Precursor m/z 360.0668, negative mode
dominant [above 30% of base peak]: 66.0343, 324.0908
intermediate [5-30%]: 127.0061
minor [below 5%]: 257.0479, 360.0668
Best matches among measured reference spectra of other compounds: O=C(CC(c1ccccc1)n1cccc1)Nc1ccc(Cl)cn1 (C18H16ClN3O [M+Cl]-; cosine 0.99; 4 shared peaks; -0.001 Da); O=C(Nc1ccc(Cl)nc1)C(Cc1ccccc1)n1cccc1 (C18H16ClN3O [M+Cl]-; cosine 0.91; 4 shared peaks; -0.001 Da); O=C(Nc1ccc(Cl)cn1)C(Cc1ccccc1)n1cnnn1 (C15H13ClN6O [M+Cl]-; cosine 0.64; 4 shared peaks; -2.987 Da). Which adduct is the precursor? [M+Cl]-. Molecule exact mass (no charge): 325.0982. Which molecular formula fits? C18H16ClN3O. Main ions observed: 324.0908 C18H15ClN3O-; 257.0479 C14H10ClN2O-; 66.0343 C4H4N-. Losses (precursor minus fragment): ClH (hydrogen chloride) to 324.0908. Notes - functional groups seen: amide; benzene ring; pyridine; aryl chloride. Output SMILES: c1cccn1C(CC(=O)Nc1ccc(Cl)nc1)c1ccccc1. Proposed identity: EiM08-39230. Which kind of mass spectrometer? Orbitrap ID-X. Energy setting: merged NCE 15/20/60.
